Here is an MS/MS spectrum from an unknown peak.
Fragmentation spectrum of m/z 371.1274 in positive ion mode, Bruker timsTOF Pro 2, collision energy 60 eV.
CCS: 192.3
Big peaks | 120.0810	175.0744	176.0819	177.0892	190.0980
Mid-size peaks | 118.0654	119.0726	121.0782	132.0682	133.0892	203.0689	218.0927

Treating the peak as [M+H]+ leaves a neutral of 371.1274 - 1.0073 = 370.1201 Da.
Q: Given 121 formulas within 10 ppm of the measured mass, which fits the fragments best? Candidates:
C14H16F2N6O4 0.0 ppm, 100%
C12H19ClN10S -0.6 ppm, 100%
C19H19ClN4O2 +1.3 ppm, 100%
C18H19N4O3P +1.7 ppm, 100%
Coverage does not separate C19H19ClN4O2 from C14H16F2N6O4; the formula is C19H19ClN4O2 (+1.3 ppm, RDBE 12).
Fragment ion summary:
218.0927 C11H12N3O2+, loss of C8H8ClN
190.0980 C10H12N3O+, loss of C9H8ClNO
176.0819 C9H10N3O+, loss of C10H10ClNO
133.0892 C9H11N+, loss of C10H9ClN3O2
120.0810 C8H10N+, loss of C11H10ClN3O2
119.0726 C8H9N+, loss of C11H11ClN3O2
118.0654 C8H8N+, loss of C11H12ClN3O2
Suggested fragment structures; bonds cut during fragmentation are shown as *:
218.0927 *C(=O)Cc1c(C)nc2c(c1C)c(=O)[nH]n2C
190.0980 *Cc1c(C)nc2c(c1C)c(=O)[nH]n2C
176.0819 *c1c(C)nc2c(c1C)c(=O)[nH]n2C
120.0810 *c1cccc2c1CN(*)C2
Conclusion: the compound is Cc1nc2c(c(C)c1CC(=O)N1Cc3cccc(Cl)c3C1)c(=O)[nH]n2C, formula C19H19ClN4O2.
